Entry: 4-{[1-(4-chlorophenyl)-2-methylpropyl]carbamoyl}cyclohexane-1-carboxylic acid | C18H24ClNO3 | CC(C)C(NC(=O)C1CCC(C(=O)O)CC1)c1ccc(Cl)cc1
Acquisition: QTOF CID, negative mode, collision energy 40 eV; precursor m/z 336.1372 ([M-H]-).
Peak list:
# m/z	相対強度
318.1248	100
275.0719	78
153.0550	38
111.0009	10
107.0501	9
102.0343	8
110.0234	6
290.1304	5
292.1442	5
136.0527	4
CCS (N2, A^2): 192.5
